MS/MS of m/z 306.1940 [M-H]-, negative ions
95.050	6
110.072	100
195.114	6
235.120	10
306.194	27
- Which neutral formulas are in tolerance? C15H25N5O2 (+1.5 ppm), C13H30N3O3P (-3.9 ppm), C10H26ClN9 (+4.3 ppm), C14H30ClN3O2 (-4.5 ppm), C13H24F3N5 (+9.4 ppm); 9 CHNOPSFCl formulas within 10 ppm
- Anyone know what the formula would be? C15H25N5O2
- Product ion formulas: 235.120 C11H15N4O2-; 195.114 C10H15N2O2-; 110.072 C5H8N3-; 95.050 C6H7O-
- Functional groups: amide, urea, pyrrolidine, pyrazole
- Output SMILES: Cc1cc(NC(=O)NC(C(=O)N2CCCC2)C(C)C)n(C)n1
- What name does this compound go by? 3-(1,3-dimethyl-1H-pyrazol-5-yl)-1-[(2S)-3-methyl-1-oxo-1-(pyrrolidin-1-yl)butan-2-yl]urea
- Instrument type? Bruker timsTOF Pro 2
- Energy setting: 20 eV
- Collision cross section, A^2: 182.0
